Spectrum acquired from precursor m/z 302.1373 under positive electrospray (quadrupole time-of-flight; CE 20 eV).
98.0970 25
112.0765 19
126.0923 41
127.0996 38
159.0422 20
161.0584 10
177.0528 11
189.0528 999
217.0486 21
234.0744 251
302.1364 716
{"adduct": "[M+H]+", "candidate_formulas": "C18H20FNS (-0.1 ppm), C15H18F3NO2 (+3.5 ppm), C18H17F2NO (+7.3 ppm), C12H22F3NO2S (-7.7 ppm); 33 CHNOPSFCl formulas within 10 ppm", "formula": "C15H18F3NO2", "fragments": "234.0744 C10H11F3NO2+, 189.0528 C9H8F3O+, 127.0996 C7H13NO+, 126.0923 C7H12NO+", "smiles": "Cc1cc(C(F)(F)F)ccc1OCC(=O)NCC1CCC1"}
